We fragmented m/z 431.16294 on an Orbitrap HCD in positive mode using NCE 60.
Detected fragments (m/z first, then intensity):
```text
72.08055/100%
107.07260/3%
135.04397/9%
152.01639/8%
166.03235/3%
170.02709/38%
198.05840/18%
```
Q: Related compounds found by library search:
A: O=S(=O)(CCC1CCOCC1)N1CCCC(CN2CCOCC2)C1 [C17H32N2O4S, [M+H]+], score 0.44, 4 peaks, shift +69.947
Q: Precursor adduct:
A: [M+H]+
Q: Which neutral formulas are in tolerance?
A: C22H26N2O5S (-1.3 ppm), C18H22F4N6S (-1.4 ppm), C11H22F3N10O3P (-2.2 ppm), C22H24ClFN4O2 (-3.5 ppm); 102 CHNOPSFCl formulas within 5 ppm
Q: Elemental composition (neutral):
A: C22H26N2O5S
Q: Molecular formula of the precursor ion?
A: C22H27N2O5S+
Q: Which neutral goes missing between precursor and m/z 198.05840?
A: C13H15NO3
Q: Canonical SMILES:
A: CCOC(=O)c1c(NC(=O)Cc2ccc3c(c2)OCO3)sc2c1CCN(C(C)C)C2
